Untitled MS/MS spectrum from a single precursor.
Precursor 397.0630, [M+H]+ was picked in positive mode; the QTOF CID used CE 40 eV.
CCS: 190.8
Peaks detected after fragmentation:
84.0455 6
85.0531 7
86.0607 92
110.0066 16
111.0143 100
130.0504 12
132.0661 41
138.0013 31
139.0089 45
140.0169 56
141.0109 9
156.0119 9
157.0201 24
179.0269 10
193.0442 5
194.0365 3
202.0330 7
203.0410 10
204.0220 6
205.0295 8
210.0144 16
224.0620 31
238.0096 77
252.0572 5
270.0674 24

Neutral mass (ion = [M+H]+): 397.0630 - 1.0073 = 396.0557 Da.
The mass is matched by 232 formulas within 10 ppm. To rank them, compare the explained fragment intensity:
C20H10F2N2O5 -0.1 ppm, 100%
C17H13N6O2PS -0.3 ppm, 100%
C11H12F3N6O5P -0.4 ppm, 100%
C10H8F4N8O5 +0.9 ppm, 100%
C17H17ClN2O5S +2.7 ppm, 100%
Coverage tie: C17H17ClN2O5S and C20H10F2N2O5. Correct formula C17H17ClN2O5S, mass error +2.7 ppm, RDBE 10.
Interpreting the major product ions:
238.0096 C11H9ClNOS+, loss of C6H9NO4
140.0169 C6H6NOS+, loss of C11H12ClNO4
132.0661 C5H10NO3+, loss of C12H8ClNO2S
111.0143 C5H5NS+, loss of C12H13ClNO5
86.0607 C4H8NO+, loss of C13H10ClNO4S
For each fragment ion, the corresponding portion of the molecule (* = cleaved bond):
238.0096 *Cc1csc(COc2ccc(Cl)cc2)n1
140.0169 *Cc1nc(CC(*)=O)cs1
132.0661 *N1CCOCC1C(=O)O
111.0143 *Cc1csc(C*)n1
Correct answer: O=C(O)C1COCCN1C(=O)Cc1csc(COc2ccc(Cl)cc2)n1 with formula C17H17ClN2O5S
